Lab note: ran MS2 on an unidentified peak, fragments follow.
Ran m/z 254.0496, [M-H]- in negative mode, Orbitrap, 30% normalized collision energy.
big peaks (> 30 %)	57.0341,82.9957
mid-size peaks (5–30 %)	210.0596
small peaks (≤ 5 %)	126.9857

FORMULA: C11H13NO4S
SMILES: O=C(O)CC1COCCN1C(=O)c1cccs1
